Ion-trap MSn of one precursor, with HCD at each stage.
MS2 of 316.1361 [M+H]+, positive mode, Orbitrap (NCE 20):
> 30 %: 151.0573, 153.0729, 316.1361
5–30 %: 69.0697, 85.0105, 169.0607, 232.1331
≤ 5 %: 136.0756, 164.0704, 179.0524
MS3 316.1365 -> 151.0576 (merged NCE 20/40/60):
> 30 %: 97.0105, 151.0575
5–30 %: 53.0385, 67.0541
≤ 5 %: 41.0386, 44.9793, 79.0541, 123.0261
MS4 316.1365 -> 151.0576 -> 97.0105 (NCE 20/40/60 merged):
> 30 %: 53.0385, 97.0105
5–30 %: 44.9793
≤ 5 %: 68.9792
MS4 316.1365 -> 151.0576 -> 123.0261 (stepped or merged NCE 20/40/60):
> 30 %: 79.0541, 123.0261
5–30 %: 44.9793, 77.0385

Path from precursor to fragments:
C18H22NO2S+ -(C9H11NO2)-> C9H11S+ -(C4H6)-> C5H5S+
C18H22NO2S+ -(C9H11NO2)-> C9H11S+ -(C2H4)-> C7H7S+
Formula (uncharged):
C18H21NO2S
What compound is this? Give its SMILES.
CCOc1ccc(NC(=O)C2(c3cccs3)CCCC2)cc1
